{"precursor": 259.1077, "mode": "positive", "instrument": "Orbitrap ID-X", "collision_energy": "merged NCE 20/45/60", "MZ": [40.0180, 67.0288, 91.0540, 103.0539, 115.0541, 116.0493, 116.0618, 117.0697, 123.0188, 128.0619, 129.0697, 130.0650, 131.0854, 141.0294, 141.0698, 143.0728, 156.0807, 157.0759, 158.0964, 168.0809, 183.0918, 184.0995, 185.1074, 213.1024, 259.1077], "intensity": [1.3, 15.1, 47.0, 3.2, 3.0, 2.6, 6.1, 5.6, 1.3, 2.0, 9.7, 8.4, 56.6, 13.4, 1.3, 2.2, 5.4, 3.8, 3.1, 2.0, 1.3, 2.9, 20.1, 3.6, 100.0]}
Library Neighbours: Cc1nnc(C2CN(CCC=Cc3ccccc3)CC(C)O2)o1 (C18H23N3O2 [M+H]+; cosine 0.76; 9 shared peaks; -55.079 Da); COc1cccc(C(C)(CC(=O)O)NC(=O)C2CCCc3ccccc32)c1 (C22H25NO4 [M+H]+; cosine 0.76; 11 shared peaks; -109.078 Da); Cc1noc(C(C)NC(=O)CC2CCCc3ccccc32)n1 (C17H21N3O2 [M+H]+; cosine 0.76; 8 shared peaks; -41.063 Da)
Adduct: [M+H]+
Neutral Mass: 258.1004
Candidate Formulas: C14H14N2O3 (-0.1 ppm), C6H16ClFN6O2 (-1.2 ppm), C9H14F4N2O2 (+5.0 ppm); 13 CHNOPSFCl formulas within 5 ppm
Formula: C14H14N2O3
Diagnostic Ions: 91.0540 = benzyl/tropylium
Groups: carboxylic acid, benzene ring, pyrrolidine
Smiles: o1cc(C(=O)O)nc1N1CCC(c2ccccc2)C1
